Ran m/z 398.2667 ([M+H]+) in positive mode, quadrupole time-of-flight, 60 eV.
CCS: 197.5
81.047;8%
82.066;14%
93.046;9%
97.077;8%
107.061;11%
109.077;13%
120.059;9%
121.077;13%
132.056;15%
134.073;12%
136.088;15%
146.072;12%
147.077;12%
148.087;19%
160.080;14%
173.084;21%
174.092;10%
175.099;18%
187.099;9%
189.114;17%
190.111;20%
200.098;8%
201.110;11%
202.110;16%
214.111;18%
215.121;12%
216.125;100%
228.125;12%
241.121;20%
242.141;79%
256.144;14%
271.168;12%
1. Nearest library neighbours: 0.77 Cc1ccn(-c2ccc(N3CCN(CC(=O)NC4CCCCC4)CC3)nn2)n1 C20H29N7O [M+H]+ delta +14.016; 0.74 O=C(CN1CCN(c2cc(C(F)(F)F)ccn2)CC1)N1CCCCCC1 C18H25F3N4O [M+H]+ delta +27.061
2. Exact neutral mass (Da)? 397.2590
3. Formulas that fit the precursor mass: C19H40ClNO5 (-0.2 ppm), C21H31N7O (+1.0 ppm), C13H35N9O3S (+2.7 ppm); 36 CHNOPSFCl formulas within 10 ppm
4. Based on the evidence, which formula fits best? C21H31N7O
5. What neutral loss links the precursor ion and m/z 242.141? C8H16N2O
6. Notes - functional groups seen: amide; tertiary amine; piperazine; pyrazole
7. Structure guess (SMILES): Cc1cc(C)n(-c2cncc(N3CCN(CC(=O)NC4CCCCC4)CC3)n2)n1
8. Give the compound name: N-cyclohexyl-2-{4-[6-(3,5-dimethyl-1H-pyrazol-1-yl)pyrazin-2-yl]piperazin-1-yl}acetamide
